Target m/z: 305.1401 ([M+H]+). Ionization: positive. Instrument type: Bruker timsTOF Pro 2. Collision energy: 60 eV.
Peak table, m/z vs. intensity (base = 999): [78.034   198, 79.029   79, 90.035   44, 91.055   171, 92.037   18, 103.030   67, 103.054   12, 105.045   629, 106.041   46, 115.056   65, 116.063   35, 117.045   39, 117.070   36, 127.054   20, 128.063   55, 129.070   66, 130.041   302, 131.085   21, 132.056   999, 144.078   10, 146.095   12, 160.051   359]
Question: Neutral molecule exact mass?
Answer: 304.1324
Question: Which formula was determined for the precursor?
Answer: C18H17N4O+
Question: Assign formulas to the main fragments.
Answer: 160.051 C8H6N3O+, 132.056 C7H6N3+, 130.041 C7H4N3+
Question: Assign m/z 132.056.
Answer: C7H6N3+
Question: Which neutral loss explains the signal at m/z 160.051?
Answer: C10H11N
Question: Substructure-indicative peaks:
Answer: 91.055 = benzyl/tropylium
Question: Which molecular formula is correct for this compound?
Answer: C18H16N4O
Question: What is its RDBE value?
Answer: 13
Question: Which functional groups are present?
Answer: amide; benzene ring; pyridine; pyrrolidine
Question: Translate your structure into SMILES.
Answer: O=C(c1cnc2nccnc2c1)N1CCC(c2ccccc2)C1
Question: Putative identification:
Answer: 3-phenyl-1-{pyrido[2,3-b]pyrazine-7-carbonyl}pyrrolidine
